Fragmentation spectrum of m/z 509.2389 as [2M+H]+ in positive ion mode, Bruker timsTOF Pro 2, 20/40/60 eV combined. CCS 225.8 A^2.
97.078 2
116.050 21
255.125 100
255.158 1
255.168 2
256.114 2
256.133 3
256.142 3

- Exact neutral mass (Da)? 254.1168
- Elemental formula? C14H14N4O
- For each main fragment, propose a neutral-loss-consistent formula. 255.125 C14H15N4O+, 116.050 C8H6N+
- Structure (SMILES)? N#Cc1ccc(CNc2nnc(CC3CC3)o2)cc1
